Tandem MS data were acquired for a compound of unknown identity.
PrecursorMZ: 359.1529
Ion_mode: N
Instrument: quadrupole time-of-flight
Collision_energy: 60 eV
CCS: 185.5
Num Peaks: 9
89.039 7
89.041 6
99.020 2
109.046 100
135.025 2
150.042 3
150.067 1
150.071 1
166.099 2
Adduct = [M-H]-
Formula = C18H21FN4O3
Groups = amide; benzene ring; piperidine; aryl fluoride
Smiles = Cc1noc(C2CCN(C(=O)CNC(=O)Cc3cccc(F)c3)CC2)n1
Name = 2-(3-fluorophenyl)-N-{2-[4-(3-methyl-1,2,4-oxadiazol-5-yl)piperidin-1-yl]-2-oxoethyl}acetamide
